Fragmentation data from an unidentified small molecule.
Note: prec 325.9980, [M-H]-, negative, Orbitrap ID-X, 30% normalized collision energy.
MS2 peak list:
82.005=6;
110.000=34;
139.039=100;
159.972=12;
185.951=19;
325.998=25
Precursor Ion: C14H10Cl2NO4-
Formula: C14H11Cl2NO4
Rdbe: 9
Groups: amide; benzene ring; aryl chloride
Smiles: CCOc1coc(C(=O)Nc2ccc(Cl)c(Cl)c2)cc1=O
